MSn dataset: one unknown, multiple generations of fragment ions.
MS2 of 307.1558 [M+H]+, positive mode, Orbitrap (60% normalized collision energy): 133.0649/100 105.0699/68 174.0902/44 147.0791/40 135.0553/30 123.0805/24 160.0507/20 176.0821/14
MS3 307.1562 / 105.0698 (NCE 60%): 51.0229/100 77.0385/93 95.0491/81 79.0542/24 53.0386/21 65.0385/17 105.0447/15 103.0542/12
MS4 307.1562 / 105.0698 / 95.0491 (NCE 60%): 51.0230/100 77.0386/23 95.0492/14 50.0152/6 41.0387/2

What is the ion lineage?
C18H19N4O+, minus C10H10N4O gives C8H9+
- Elemental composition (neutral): C18H18N4O
- 2D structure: Cc1ccc(C)c(C(=O)Nc2ccc(-n3ccnc3C)nc2)c1
